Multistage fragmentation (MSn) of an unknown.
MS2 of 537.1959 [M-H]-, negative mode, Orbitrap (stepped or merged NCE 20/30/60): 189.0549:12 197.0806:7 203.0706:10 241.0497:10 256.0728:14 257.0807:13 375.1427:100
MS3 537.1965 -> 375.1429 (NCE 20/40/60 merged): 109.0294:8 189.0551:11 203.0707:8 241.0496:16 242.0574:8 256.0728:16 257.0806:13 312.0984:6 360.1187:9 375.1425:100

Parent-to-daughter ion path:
C26H33O12- -(C6H10O5)-> C20H23O7-
- Deduce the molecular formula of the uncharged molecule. C26H34O12
- Predicted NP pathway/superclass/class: Shikimates and Phenylpropanoids; Lignans; Arylnaphthalene and aryltetralin lignans
- Give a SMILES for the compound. COc1cc2c(cc1O)C(c1ccc(OC3OC(CO)C(O)C(O)C3O)c(OC)c1)C(CO)C(O)(CO)C2
- What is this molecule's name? (+)-Cycloolivil glucoside
